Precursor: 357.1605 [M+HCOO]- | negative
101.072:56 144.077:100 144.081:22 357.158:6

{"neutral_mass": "312.1620", "formula": "C14H24N4O2S", "fragments": "144.077 C5H10N3O2-; 101.072 C4H9N2O-", "rdbe": "5", "smiles": "CC(=O)NCCNC(=O)NCCc1nc(C(C)(C)C)cs1", "instrument": "Bruker timsTOF Pro 2", "collision_energy": "20 eV", "ccs": "192.2"}
